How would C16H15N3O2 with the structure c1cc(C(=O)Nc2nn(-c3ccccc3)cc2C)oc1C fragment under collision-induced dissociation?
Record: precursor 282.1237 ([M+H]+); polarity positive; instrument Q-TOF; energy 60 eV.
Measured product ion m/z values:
**High [> 30 %]** 77.0393 [C6H5+]; 109.0289 [C6H5O2+]; 117.0576; 130.0657
**Mid [5–30 %]** 83.0501 [C5H7O+]; 89.0394; 92.0502; 103.0541; 104.0502; 115.0421; 115.0547; 127.0549; 128.0496 [C9H6N+]; 142.0528 [C9H6N2+]; 143.0727; 155.0615 [C10H7N2+]; 167.0726; 194.0728; 195.0794; 220.0884 [C14H10N3+]
